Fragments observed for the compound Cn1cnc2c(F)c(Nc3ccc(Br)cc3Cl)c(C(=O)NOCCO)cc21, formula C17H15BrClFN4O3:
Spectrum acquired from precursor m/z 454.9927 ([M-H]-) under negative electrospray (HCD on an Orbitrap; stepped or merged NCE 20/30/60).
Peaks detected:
strong (>30%): 78.918 392.954 454.991
medium (5-30%): 377.931 133.020 161.015 41.998 59.013 208.051 189.021
weak (<5%): 149.039 334.925
